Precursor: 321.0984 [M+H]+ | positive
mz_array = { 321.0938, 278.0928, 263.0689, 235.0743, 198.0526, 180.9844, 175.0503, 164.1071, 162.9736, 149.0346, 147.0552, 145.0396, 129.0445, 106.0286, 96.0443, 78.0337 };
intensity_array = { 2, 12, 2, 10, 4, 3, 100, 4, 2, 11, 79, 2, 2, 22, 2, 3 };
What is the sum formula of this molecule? C17H12N4O3. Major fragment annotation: 175.0503 C9H7N2O2+; 147.0552 C8H7N2O+; 78.0337 C5H4N+. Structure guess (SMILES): n1c(-c2ccc(OC)cc2)noc1-c1cc(-c2cccnc2)on1. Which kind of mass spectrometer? Orbitrap ID-X. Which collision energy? NCE 30.
